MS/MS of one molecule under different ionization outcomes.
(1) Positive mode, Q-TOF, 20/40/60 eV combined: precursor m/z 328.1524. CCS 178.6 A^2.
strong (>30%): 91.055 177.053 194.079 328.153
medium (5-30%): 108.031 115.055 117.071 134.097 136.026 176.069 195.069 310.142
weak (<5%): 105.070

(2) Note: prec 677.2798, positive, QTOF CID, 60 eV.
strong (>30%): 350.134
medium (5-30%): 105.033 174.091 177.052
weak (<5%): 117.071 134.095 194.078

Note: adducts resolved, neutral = 327.1451 from 328.1524 as [M+H]+, 327.1453 from 677.2798 as [2M+Na]+.
What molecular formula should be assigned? C15H17N7O2. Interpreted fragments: from the [2M+Na]+ precursor, 350.134 C15H17N7NaO2+, 194.078 C6H8N7O+. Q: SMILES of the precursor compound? Cc1nc(C(=O)NC(CO)Cc2ccccc2)nn1-c1nnc[nH]1.
